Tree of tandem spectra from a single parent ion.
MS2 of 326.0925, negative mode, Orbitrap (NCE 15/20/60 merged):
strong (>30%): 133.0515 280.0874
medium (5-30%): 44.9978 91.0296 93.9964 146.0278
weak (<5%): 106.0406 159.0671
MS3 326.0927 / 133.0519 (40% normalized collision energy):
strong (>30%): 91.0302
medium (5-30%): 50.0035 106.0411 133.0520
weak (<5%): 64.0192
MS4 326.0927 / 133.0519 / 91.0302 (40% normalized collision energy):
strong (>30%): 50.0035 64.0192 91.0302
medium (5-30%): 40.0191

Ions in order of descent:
C12H16N5O4S-, minus C6H11NO4S gives C6H5N4-, minus CH2N2 gives C5H3N2-
1. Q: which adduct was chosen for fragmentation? [M+HCOO]-
2. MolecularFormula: C11H15N5O2S
3. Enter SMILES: CS(=O)(=O)NC1CC(Nc2ncnc3[nH]ccc23)C1
